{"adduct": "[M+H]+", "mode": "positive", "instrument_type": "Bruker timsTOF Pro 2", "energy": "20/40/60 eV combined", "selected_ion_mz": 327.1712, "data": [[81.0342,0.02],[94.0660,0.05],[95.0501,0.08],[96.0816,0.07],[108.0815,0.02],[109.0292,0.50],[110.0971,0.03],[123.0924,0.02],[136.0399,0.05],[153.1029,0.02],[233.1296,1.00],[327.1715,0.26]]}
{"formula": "C19H22N2O3", "smiles": "O=C(c1occc1COc1ccccc1)N1CCC2(CCNC2)C1"}
